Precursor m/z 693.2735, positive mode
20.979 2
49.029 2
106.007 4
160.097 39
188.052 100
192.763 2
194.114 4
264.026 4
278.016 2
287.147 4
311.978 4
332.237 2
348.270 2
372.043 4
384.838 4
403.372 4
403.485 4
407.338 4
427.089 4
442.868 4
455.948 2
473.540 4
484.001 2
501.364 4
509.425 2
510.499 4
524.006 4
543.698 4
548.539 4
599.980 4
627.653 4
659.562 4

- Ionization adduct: [2M+H]+
- Give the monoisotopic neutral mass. 346.1329
- Elemental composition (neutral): C18H19FN2O4
- Calculated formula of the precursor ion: C36H39F2N4O8+
- What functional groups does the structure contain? carboxylic acid; amide; methoxy; benzene ring; pyrrolidine; aryl fluoride
- Top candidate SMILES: COCC1(C(=O)O)CCN(C(=O)c2c[nH]cc2-c2ccc(F)cc2)C1
- Which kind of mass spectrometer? Bruker timsTOF Pro 2
- CE: 60 eV
- Collision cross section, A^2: 247.2
